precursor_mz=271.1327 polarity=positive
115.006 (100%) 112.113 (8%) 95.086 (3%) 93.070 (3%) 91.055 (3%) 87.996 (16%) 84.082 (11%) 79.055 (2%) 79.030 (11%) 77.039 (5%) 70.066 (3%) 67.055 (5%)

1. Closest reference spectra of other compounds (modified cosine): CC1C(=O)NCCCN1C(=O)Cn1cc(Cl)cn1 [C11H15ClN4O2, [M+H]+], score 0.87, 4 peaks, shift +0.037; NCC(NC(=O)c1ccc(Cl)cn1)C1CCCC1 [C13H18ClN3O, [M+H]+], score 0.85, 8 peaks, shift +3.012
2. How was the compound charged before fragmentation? [M+H]+
3. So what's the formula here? C12H19ClN4O
4. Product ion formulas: 115.006 C4H4ClN2+; 112.113 C7H14N+; 84.082 C5H10N+; 79.030 C4H3N2+; 77.039 C6H5+
5. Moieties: amide; primary amine; piperidine; pyrazole; aryl chloride
6. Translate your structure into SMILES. NCCC1CCCCN1C(=O)Cn1cc(Cl)cn1
7. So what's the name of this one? 1-[2-(2-aminoethyl)piperidin-1-yl]-2-(4-chloro-1H-pyrazol-1-yl)ethan-1-one
8. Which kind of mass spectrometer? Bruker timsTOF Pro 2
9. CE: 60 eV
10. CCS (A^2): 162.6
